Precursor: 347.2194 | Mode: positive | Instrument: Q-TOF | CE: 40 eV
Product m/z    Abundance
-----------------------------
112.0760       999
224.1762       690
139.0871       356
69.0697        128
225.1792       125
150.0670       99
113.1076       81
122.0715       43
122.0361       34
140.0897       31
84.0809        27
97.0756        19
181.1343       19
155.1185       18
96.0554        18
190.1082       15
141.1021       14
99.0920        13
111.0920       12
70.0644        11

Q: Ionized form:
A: [M+H]+
Q: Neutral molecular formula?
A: C17H26N6O2
Q: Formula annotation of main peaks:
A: 224.1762 C12H22N3O+; 150.0670 C7H8N3O+; 139.0871 C7H11N2O+; 112.0760 C6H10NO+; 69.0697 C5H9+
Q: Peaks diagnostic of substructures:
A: 84.0809 = tetrahydropyridinium (piperidine type)
Q: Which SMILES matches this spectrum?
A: CC(C(=O)Nc1ncccn1)N1CCN(C(=O)N2CCCCC2)CC1
